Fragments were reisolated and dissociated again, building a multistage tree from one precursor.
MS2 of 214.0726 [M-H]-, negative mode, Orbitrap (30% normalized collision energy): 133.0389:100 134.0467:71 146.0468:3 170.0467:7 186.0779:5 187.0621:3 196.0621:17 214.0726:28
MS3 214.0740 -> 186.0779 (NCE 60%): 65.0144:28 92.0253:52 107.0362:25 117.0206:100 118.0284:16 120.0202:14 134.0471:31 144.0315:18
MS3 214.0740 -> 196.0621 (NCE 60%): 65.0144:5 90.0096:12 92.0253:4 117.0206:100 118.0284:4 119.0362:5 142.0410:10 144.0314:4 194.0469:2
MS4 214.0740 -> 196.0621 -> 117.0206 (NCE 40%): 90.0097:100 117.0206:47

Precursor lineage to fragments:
C10H8N5O- -(CO)-> C9H8N5-
C10H8N5O- -(H2O)-> C10H6N5- -(C5H5N)-> C5HN4-
Q: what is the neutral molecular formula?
C10H9N5O
Any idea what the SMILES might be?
c1ccc(CNc2ncnc3nc[nH]c23)o1
Assigned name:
kinetin
Occurs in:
Oryza sativa, Cocos nucifera
